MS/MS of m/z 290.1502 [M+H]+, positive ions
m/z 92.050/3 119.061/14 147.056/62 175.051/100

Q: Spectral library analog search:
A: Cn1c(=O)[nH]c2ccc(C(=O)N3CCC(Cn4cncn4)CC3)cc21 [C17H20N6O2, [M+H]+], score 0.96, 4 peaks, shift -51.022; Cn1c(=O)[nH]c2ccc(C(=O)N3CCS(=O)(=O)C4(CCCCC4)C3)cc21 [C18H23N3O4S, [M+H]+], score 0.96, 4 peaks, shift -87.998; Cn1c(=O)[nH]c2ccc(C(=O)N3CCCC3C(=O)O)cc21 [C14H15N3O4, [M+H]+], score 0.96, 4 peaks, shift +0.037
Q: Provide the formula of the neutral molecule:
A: C15H19N3O3
Q: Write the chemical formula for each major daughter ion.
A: 175.051 C9H7N2O2+, 147.056 C8H7N2O+, 119.061 C7H7N2+
Q: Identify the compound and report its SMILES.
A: C1C(C)OC(C)CN1C(=O)c1ccc2c(c1)[nH]c(=O)n2C
Q: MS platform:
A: Bruker timsTOF Pro 2
Q: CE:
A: 40 eV
Q: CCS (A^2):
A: 171.0
